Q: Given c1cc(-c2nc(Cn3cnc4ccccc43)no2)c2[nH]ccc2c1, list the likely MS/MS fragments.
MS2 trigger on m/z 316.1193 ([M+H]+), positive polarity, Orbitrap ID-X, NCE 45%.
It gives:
m/z          intensité    attribution
======================================
131.0599     100          C8H7N2+
144.0439     66
134.0596     26
132.0678     22           C8H8N2+
174.0659     13
168.0679     9
316.1190     8            C18H14N5O+
158.0709     8            C9H8N3+
169.0393     8            C10H5N2O+
198.0658     7            C11H8N3O+
156.0678     7
119.0599     7            C7H7N2+
